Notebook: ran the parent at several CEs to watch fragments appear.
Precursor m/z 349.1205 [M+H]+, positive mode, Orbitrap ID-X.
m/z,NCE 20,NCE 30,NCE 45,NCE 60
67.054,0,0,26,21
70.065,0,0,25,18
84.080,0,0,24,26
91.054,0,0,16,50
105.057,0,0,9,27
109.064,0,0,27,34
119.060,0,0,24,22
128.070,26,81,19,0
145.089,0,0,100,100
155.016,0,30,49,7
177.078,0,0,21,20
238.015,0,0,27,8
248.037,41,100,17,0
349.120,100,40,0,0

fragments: 248.037 C12H10NO3S+; 177.078 C10H11NO2+; 155.016 C7H7O2S+; 128.070 C6H10NO2+; 119.060 C7H7N2+; 91.054 C7H7+; 84.080 C5H10N+; 70.065 C4H8N+
formula: C17H20N2O4S
smiles: Cc1ccc(S(=O)(=O)n2ccc(C(=O)N3CCC(CO)C3)c2)cc1
